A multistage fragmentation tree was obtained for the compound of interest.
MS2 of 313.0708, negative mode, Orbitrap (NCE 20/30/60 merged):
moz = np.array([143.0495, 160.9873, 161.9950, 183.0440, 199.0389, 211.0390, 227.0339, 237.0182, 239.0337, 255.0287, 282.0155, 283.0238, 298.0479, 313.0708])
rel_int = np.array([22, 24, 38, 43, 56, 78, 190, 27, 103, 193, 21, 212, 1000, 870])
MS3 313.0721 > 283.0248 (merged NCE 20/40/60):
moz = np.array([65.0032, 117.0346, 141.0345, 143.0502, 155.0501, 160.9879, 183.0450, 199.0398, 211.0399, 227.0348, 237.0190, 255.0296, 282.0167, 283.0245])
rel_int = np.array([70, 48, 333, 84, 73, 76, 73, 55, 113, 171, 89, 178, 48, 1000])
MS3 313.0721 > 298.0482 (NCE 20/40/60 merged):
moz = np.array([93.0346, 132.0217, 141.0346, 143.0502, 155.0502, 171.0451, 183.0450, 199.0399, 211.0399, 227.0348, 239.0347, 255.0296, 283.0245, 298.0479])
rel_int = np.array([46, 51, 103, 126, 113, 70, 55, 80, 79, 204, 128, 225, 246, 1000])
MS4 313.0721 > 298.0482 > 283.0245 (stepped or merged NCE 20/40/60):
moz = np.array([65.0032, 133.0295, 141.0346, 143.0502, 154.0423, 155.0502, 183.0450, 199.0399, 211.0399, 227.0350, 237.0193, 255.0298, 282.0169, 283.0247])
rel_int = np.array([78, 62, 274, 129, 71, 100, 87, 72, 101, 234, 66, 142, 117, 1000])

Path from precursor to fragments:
C17H13O6- -(C2H6)-> C15H7O6-
C17H13O6- -(CH3)-> C16H10O6- -(CH3)-> C15H7O6-
Adduct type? [M-H]-. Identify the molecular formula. C17H14O6. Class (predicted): Isoflavonoids. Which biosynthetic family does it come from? Shikimates and Phenylpropanoids; Isoflavonoids; Isoflavones. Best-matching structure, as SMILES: COc1ccc(-c2coc3cc(O)c(OC)c(O)c3c2=O)cc1. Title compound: Irisolidone. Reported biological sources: Pueraria montana, Iris tingitana, Wisteria brachybotrys, Iris pseudopumila and 4 more.
